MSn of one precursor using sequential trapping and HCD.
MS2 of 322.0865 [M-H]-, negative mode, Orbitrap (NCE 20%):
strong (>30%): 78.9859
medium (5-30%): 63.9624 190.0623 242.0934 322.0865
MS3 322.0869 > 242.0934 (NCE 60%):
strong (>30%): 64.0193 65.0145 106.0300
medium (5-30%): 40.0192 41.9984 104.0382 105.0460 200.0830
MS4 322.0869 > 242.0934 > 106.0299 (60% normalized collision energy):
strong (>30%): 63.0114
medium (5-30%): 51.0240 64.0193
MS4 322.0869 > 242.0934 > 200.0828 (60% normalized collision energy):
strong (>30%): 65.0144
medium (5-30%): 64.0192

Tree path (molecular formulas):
C14H16N3O4S- -(CH4O2S)-> C13H12N3O2- -(C2H2O)-> C11H10N3O-
FORMULA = C14H17N3O4S
SMILES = Cc1ccc(-c2cc(C(=O)N3CCC(S(C)(=O)=O)C3)n[nH]2)o1
